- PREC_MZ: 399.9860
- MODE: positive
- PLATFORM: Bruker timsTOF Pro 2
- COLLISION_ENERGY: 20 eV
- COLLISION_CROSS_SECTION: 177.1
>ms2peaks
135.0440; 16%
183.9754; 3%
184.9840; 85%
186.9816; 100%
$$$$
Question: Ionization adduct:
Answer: [M+H]+
Question: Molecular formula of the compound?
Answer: C15H14BrNO5S
Question: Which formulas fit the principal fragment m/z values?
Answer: 184.9840 C7H8BrN+; 135.0440 C8H7O2+
Question: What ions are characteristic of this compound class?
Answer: 135.0440 = methylenedioxybenzyl or methoxybenzoyl
Question: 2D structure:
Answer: C(=O)(O)c1ccc(OC)c(S(=O)(=O)Nc2ccc(C)cc2Br)c1
